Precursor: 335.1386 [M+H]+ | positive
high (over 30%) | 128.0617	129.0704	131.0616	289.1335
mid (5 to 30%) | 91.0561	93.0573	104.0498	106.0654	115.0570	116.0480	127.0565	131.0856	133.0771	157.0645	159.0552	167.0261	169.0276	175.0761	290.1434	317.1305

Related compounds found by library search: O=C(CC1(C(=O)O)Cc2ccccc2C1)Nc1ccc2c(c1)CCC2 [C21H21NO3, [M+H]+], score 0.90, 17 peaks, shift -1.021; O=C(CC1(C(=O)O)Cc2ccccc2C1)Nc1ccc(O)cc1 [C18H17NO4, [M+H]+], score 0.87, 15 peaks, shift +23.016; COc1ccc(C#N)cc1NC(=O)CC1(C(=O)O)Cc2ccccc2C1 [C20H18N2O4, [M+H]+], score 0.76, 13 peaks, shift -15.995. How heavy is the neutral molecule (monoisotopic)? 334.1317. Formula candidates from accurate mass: C20H18N2O3 (-1.3 ppm), C11H23N6O2PS (-8.3 ppm), C20H18F4 (-9.4 ppm); 65 CHNOPSFCl formulas within 10 ppm. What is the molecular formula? C20H18N2O3. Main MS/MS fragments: 317.1305 C20H17N2O2+; 289.1335 C19H17N2O+; 131.0616 C8H7N2+; 129.0704 C10H9+; 128.0617 C10H8+. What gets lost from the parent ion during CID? H2O (water) to 317.1305; CH2O2 (formic acid (or H2O + CO)) to 289.1335. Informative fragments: 91.0561 = benzyl/tropylium. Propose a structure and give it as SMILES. N#CCc1ccc(NC(=O)CC2(C(=O)O)Cc3ccccc3C2)cc1. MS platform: Bruker timsTOF Pro 2. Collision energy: stepped 20/40/60 eV. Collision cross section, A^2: 176.1.
